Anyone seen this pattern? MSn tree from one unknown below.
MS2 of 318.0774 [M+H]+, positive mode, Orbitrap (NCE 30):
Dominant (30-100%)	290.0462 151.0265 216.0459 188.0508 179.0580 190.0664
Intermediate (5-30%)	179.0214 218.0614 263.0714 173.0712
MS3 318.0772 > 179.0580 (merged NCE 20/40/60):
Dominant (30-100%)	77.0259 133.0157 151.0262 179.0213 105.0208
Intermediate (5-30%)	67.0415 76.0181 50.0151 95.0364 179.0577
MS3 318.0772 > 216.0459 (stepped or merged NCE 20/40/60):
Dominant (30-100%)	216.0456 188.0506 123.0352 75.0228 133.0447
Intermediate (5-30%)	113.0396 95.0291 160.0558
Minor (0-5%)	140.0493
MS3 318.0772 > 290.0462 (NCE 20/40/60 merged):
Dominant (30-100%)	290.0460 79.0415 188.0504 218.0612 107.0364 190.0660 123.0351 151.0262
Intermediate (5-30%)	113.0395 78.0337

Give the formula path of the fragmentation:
C16H13FNO5+ -(C7H4FO2)-> C9H9NO3+
C16H13FNO5+ -(C4H6O3)-> C12H7FNO2+
C16H13FNO5+ -(C2H4)-> C14H9FNO5+
{"formula": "C16H12FNO5", "smiles": "CCOC(=O)c1cc(-c2ccc(Oc3ccc(F)cc3)o2)on1"}
